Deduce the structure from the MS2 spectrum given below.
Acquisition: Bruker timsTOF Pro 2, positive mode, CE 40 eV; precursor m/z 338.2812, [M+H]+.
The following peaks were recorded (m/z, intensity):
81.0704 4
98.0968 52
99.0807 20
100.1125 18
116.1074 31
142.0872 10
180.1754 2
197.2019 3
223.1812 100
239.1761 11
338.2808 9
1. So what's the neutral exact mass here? 337.2729
2. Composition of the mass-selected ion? C19H36N3O2+
3. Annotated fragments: 223.1812 C13H23N2O+; 116.1074 C6H14NO+; 98.0968 C6H12N+
4. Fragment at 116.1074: C6H14NO+
5. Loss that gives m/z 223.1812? C6H13NO
6. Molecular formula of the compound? C19H35N3O2
7. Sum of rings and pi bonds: 4
8. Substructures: alcohol, tertiary amine, urea, piperidine
9. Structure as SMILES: C1CC(C)CCN1C1CCC(NC(=O)N2CCCC(O)C2C)CC1
10. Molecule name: 3-hydroxy-2-methyl-N-[4-(4-methylpiperidin-1-yl)cyclohexyl]piperidine-1-carboxamide
